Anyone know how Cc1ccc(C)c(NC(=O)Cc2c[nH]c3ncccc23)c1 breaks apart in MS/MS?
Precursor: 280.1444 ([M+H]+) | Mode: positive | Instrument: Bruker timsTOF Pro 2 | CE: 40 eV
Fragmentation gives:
104.050 (4%) = C7H6N+, 107.074 (3%) = C7H9N+, 122.097 (4%) = C8H12N+, 131.061 (100%) = C8H7N2+, 159.056 (9%) = C9H7N2O+, 280.145 (4%) = C17H18N3O+
Collision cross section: 174.2
